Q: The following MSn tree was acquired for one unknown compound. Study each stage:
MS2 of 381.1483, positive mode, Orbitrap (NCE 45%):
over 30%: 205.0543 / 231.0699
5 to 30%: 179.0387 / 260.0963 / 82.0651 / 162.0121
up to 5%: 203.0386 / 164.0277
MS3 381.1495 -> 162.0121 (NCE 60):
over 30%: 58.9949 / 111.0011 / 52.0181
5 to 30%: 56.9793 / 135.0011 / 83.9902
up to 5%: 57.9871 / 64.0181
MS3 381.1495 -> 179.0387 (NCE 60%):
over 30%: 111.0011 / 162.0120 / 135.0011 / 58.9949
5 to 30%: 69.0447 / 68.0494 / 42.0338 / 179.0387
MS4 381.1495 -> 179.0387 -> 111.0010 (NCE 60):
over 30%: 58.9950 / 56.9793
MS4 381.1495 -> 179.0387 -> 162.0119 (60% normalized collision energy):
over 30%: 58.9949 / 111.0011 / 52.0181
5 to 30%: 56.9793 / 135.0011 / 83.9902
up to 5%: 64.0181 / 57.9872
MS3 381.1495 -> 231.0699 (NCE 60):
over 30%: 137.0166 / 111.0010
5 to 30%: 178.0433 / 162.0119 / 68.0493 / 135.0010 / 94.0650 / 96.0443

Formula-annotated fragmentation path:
C19H21N6OS+ -(C12H17N3O)-> C7H4N3S+
C19H21N6OS+ -(C12H14N2O)-> C7H7N4S+ -(H3N)-> C7H4N3S+
C19H21N6OS+ -(C8H10N2O)-> C11H11N4S+
- By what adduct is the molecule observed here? [M+H]+
- What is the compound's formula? C19H20N6OS
- SMILES: c1(-c2nccs2)nccc(N2CCN(CC(=O)Nc3ccccc3)CC2)n1
